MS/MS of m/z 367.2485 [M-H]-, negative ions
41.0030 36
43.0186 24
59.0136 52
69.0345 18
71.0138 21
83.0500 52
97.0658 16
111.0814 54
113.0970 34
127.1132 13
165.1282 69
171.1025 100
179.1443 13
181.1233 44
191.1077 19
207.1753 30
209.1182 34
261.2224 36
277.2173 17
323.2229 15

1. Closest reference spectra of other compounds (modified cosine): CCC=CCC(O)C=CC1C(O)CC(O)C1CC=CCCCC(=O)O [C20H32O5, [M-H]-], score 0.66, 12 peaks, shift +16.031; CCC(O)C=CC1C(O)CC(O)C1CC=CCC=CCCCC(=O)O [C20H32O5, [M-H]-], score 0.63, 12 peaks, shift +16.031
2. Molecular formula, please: C21H36O5
3. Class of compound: Lipids and lipid-like molecules > Fatty Acyls > Eicosanoids
4. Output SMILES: CCCCCC(C)(O)C=CC1C(O)CC(O)C1CC=CCCCC(=O)O
5. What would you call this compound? Carboprost
6. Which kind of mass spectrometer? Orbitrap ID-X
7. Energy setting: NCE 45%
